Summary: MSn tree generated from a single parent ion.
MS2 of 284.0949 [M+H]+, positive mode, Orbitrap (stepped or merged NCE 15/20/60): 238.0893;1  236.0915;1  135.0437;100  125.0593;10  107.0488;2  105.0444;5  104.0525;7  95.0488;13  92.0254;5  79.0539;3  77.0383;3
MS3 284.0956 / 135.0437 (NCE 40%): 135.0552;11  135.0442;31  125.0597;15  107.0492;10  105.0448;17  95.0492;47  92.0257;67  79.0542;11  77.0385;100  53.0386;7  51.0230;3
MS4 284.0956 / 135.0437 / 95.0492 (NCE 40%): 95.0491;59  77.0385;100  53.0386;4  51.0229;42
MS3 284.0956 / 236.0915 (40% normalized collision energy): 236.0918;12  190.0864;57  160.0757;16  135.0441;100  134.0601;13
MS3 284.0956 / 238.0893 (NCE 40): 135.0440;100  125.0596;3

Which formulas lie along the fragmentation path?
C13H18NO4S+, minus C5H11NO2S gives C8H7O2+, minus C2O gives C6H7O+
C13H18NO4S+, minus CH4S gives C12H14NO4+
C13H18NO4S+, minus CH2O2 gives C12H16NO2S+
So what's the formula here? C13H17NO4S
Candidate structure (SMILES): COc1ccc(C(=O)NC(CCSC)C(=O)O)cc1
